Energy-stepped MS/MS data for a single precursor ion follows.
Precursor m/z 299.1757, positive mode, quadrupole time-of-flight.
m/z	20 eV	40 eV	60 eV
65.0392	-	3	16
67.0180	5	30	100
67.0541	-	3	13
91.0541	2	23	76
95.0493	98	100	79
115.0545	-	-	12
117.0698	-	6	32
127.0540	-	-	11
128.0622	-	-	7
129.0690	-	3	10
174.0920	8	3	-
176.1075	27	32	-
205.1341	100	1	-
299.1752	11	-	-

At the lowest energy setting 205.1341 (C12H17N2O+) is the base peak; at the highest, 67.0180 (C4H3O+) is.
Note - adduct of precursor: [M+H]+. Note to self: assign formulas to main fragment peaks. 205.1341 C12H17N2O+; 176.1075 C11H14NO+; 127.0540 C10H7+; 117.0698 C9H9+; 115.0545 C9H7+; 95.0493 C6H7O+; 91.0541 C7H7+; 67.0541 C5H7+. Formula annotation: C18H22N2O2. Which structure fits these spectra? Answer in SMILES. CN1C(=O)CC(CNC(=O)C=C2CCC2)C1c1ccccc1.
